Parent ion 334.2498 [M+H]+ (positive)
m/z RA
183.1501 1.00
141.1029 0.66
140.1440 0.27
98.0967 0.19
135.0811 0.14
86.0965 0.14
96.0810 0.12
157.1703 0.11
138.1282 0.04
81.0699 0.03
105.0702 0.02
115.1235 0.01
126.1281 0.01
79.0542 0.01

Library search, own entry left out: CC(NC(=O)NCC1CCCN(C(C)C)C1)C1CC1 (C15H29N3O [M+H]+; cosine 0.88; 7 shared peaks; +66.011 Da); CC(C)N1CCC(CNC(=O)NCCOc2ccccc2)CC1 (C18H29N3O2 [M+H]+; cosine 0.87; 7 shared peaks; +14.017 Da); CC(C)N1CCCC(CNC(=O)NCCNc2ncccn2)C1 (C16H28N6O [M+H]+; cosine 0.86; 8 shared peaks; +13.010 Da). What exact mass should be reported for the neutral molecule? 333.2416. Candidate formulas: C19H31N3O2 (+2.7 ppm), C14H32ClN7 (+5.3 ppm), C16H35N3O2S (-7.4 ppm), C14H29F2N7 (-8.2 ppm); 10 CHNOPSFCl formulas within 10 ppm. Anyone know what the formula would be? C19H31N3O2. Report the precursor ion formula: C19H32N3O2+. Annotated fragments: 183.1501 C10H19N2O+; 141.1029 C7H13N2O+; 140.1440 C9H18N+. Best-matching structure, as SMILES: COc1ccc(CCNC(=O)NCC2CCCN(C(C)C)C2)cc1. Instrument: Bruker timsTOF Pro 2. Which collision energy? 40 eV. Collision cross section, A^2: 172.7.
